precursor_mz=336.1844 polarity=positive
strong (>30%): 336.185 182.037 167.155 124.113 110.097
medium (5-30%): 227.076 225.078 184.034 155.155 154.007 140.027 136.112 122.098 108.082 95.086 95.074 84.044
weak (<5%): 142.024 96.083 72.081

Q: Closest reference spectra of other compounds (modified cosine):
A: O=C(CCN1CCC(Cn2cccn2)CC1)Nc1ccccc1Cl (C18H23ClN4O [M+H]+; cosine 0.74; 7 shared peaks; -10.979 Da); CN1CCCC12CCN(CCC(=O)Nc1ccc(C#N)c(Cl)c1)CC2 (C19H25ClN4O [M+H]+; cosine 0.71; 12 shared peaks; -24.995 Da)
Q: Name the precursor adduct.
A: [M+H]+
Q: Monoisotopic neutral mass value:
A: 335.1764
Q: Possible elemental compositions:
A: C11H25F4N5S (+1.3 ppm), C15H29NO5S (+1.4 ppm), C18H26ClN3O (+2.0 ppm), C16H31ClNO2P (-2.9 ppm); 27 CHNOPSFCl formulas within 10 ppm
Q: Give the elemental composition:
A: C18H26ClN3O
Q: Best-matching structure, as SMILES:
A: CN1CC2(C)CN(CCC(=O)Nc3ccc(Cl)cc3)CC2(C)C1
Q: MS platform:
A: Bruker timsTOF Pro 2
Q: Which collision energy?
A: 40 eV
Q: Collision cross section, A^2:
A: 179.9
